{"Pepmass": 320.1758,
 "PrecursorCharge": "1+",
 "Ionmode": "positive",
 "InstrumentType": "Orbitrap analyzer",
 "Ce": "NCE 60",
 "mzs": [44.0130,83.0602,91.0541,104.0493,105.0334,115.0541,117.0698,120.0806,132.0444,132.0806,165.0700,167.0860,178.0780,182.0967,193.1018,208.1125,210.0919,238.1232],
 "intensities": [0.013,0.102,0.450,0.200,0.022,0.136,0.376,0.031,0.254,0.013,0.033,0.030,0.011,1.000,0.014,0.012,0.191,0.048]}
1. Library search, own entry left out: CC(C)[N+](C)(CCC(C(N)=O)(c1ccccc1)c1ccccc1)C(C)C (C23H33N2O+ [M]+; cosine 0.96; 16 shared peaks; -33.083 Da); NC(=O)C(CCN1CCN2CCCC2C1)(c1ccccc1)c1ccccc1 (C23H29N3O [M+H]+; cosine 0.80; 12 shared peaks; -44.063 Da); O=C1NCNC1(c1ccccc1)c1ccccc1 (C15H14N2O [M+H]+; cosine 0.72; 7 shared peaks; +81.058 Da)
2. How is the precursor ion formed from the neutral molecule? [M+H]+
3. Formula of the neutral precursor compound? C20H21N3O
4. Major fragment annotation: 210.0919 C14H12NO+; 182.0967 C13H12N+; 132.0444 C8H6NO+; 104.0493 C7H6N+; 83.0602 C4H7N2+
5. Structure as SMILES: Cc1nccn1CCC(C(N)=O)(c1ccccc1)c1ccccc1
6. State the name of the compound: Imidafenacin
